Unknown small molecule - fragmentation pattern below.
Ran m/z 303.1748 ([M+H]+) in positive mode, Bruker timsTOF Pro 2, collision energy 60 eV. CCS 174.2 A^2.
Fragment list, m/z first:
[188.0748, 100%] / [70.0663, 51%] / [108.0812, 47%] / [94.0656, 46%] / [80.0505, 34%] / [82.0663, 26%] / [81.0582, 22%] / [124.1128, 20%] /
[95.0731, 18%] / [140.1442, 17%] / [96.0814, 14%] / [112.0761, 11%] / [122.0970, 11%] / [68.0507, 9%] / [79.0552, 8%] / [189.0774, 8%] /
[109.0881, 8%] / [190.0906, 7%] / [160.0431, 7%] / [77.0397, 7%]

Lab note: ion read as [M+H]+, so M = 303.1748 - 1.0073 = 302.1675 Da.
10 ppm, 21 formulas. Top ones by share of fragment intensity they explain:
C14H24ClFN4 +0.6 ppm, 70%
C12H20F2N6O +2.8 ppm, 96%
C14H26N2O3S +3.7 ppm, 96%
C15H19FN6 +6.6 ppm, 94%
C11H22N6O4 -9.0 ppm, 72%
Candidates C14H26N2O3S and C12H20F2N6O share identical fragment coverage; final call C14H26N2O3S (+3.7 ppm, RDBE 3).
MS2 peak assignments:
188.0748 C8H14NO2S+, loss of C6H13NO
108.0812 C7H10N+, loss of C7H17NO3S
94.0656 C6H8N+, loss of C8H19NO3S
82.0663 C5H8N+, loss of C9H19NO3S
81.0582 C5H7N+, loss of C9H20NO3S
80.0505 C5H6N+, loss of C9H21NO3S
70.0663 C4H8N+, loss of C10H19NO3S
Structure: CC(C)(C)CN1CCCC(N2CCS(=O)(=O)CC2)C1=O (C14H26N2O3S).
